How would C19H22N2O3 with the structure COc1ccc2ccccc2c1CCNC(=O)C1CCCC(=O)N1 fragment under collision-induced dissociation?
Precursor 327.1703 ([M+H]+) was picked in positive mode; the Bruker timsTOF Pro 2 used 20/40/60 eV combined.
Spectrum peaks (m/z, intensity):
m/z = 98.0607, intensity = 138, assignment = C5H8NO+
m/z = 115.0551, intensity = 46, assignment = C9H7+
m/z = 127.0548, intensity = 31, assignment = C10H7+
m/z = 128.0627, intensity = 39, assignment = C10H8+
m/z = 129.0705, intensity = 51, assignment = C10H9+
m/z = 141.0704, intensity = 46, assignment = C11H9+
m/z = 142.0779, intensity = 26, assignment = C11H10+
m/z = 152.0628, intensity = 61, assignment = C12H8+
m/z = 153.0706, intensity = 214, assignment = C12H9+
m/z = 154.0780, intensity = 136, assignment = C12H10+
m/z = 155.0861, intensity = 168, assignment = C12H11+
m/z = 169.0657, intensity = 97, assignment = C12H9O+
m/z = 170.0732, intensity = 297, assignment = C12H10O+
m/z = 185.0970, intensity = 999, assignment = C13H13O+
m/z = 202.1236, intensity = 181, assignment = C13H16NO+
m/z = 327.1710, intensity = 422, assignment = C19H23N2O3+
Ion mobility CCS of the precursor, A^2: 169.7
